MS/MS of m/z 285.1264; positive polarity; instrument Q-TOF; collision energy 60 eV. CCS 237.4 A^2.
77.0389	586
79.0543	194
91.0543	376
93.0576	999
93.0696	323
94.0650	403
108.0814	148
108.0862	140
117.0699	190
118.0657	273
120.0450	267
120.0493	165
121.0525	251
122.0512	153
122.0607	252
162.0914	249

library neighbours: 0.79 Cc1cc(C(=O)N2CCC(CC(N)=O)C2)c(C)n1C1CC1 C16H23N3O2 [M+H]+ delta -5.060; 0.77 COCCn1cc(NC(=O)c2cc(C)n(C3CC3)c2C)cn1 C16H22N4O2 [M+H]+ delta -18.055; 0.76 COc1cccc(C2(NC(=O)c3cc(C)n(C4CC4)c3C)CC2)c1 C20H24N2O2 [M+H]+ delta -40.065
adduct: [M+H]+
formula: C13H20N2O3S
groups: amide, sulfone
smiles: Cc1cc(C(=O)NCCS(C)(=O)=O)c(C)n1C1CC1
